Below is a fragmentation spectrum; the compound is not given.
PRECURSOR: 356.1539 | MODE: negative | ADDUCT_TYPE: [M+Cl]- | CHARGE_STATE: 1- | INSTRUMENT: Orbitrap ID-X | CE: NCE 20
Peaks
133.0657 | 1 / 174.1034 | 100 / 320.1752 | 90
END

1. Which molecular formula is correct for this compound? C20H23N3O
2. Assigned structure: C=CCc1cccc(CNc2nc3ccccc3n2CCC)c1O
